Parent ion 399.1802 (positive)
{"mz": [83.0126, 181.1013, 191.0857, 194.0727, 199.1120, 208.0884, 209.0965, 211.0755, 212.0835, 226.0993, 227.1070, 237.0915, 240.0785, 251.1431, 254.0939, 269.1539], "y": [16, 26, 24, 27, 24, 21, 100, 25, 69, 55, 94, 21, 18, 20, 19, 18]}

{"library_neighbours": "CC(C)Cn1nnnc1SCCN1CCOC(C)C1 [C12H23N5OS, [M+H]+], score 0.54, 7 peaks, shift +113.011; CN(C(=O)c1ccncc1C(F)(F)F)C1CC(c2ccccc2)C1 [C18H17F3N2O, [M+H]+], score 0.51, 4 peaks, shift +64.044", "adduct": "[M+H-H2O]+", "candidate_formulas": "C23H28O7 (0.0 ppm), C24H27ClF2N2 (+1.0 ppm), C12H24F4N10S (-1.8 ppm); 66 CHNOPSFCl formulas within 5 ppm", "formula": "C23H28O7", "precursor_ion": "C23H27O6+", "np_class": "Terpenoids / Diterpenoids", "smiles": "COC(=O)C1(C)C(=O)C=CC2(C)c3c(O)cc(C(C)C)cc3C(O)C(OC(C)=O)C12", "reported_from": "Leonurus sibiricus, Chaiturus marrubiastrum", "instrument": "Orbitrap ID-X", "collision_energy": "NCE 60%"}
